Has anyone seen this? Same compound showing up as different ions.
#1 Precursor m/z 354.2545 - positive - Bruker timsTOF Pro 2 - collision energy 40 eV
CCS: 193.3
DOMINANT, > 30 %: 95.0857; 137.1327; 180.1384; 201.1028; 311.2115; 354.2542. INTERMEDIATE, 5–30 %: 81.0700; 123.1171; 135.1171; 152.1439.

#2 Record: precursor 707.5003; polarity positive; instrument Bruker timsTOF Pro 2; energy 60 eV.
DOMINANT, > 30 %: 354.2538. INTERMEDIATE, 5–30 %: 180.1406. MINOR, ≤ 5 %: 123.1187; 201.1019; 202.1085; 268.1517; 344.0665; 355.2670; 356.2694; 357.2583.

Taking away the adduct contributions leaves 353.2472 from 354.2545 as [M+H]+; 353.2465 from 707.5003 as [2M+H]+.
{"formula": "C22H31N3O", "fragments": "from the [2M+H]+ precursor, 354.2538 C22H32N3O+", "smiles": "CC1(C)CC2CC(C)(CN2C(=O)c2ccc3c(ccn3CCCN)c2)C1"}
